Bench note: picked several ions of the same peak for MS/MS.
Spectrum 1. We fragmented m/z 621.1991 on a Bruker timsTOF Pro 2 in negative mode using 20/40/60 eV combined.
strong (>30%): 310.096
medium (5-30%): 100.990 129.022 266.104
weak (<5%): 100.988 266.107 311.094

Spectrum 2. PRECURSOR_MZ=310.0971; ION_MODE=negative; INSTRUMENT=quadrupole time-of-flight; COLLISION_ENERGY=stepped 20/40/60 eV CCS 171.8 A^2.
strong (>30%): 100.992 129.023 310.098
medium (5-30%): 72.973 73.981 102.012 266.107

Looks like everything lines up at 311.1032 from 621.1991 as [2M-H]-; 311.1044 from 310.0971 as [M-H]- neutral.
{"formula": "C14H18ClN3O3", "fragments": "from the [2M-H]- precursor, 310.096 C14H17ClN3O3-; 129.022 C5H6ClN2-; 100.990 C3H2ClN2-", "smiles": "OC(=O)C1CN(C(=O)c2c(Cl)cnn2CC)CC1C1CC1"}
